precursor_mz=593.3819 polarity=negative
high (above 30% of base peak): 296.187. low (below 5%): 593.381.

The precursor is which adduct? [2M-H]-. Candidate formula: C16H27NO4. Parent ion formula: C32H53N2O8-. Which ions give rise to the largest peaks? 296.187 C16H26NO4-. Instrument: Bruker timsTOF Pro 2. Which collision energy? 20 eV. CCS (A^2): 256.1.
